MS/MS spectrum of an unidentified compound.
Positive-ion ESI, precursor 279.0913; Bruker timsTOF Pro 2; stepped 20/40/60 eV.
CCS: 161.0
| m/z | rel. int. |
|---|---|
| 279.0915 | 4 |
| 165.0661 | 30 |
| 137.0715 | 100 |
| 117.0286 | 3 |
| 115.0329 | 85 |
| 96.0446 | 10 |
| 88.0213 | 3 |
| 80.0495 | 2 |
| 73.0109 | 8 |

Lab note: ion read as [M+H]+, so M = 279.0913 - 1.0073 = 278.0840 Da.
Accurate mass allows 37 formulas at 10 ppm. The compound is C12H14N4O2S (+1.0 ppm, 8 rings plus double bonds).
Peak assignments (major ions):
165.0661 C8H9N2O2+, loss of C4H6N2S
137.0715 C7H9N2O+, loss of C5H6N2OS
115.0329 C4H7N2S+, loss of C8H8N2O2
Suggested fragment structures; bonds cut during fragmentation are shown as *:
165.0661 *C(=O)Cc1c(C)nc(C)[nH]c1=O
137.0715 *Cc1c(C)nc(C)[nH]c1=O
115.0329 *Nc1ncc(C)s1
Answer: 2-(2,4-dimethyl-6-oxo-1,6-dihydropyrimidin-5-yl)-N-(5-methyl-1,3-thiazol-2-yl)acetamide; C12H14N4O2S; Cc1nc(C)c(CC(=O)Nc2ncc(C)s2)c(=O)[nH]1
